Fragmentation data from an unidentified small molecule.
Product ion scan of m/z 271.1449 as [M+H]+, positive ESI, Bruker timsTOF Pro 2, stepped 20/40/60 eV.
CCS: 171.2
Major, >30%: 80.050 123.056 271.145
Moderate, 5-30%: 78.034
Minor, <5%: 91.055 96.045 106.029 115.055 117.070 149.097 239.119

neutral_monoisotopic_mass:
270.1368
Determine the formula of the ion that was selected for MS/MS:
C16H19N2O2+
Product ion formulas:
123.056 C6H7N2O+, 117.070 C9H9+, 115.055 C9H7+, 106.029 C6H4NO+, 96.045 C5H6NO+, 80.050 C5H6N+, 78.034 C5H4N+
Composition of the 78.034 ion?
C5H4N+
Anyone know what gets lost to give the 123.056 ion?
C10H12O
Candidate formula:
C16H18N2O2
RDBE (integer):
9
Functional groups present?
amide; methoxy; benzene ring; pyridine
What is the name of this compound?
N-(1-methoxy-2-phenylpropan-2-yl)pyridine-3-carboxamide
Canonical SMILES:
COCC(C)(NC(=O)c1cccnc1)c1ccccc1
